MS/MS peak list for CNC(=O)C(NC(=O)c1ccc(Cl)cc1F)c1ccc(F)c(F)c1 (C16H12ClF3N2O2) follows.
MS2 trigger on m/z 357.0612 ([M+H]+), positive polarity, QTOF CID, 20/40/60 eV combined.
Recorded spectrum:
strong [over 30%]: m/z 156.9855,298.0248
medium [5 to 30%]: m/z 128.9905
weak [up to 5%]: m/z 108.9845,156.0623,326.0198
